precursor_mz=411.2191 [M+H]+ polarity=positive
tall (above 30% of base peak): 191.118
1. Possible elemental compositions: C23H27FN4O2 (0.0 ppm), C24H31N2O2P (-1.2 ppm), C20H33F3O3S (+3.8 ppm), C16H32F2N6S2 (+4.9 ppm); 44 CHNOPSFCl formulas within 5 ppm
2. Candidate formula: C23H27FN4O2
3. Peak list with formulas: 191.118 C11H15N2O+
4. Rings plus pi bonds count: 12
5. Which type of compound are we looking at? Organoheterocyclic compounds / Pyridopyrimidines
6. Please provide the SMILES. Cc1nc2n(c(=O)c1CCN1CCC(c3noc4cc(F)ccc34)CC1)CCCC2
7. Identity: risperidone
8. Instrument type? Orbitrap ID-X
9. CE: NCE 45%
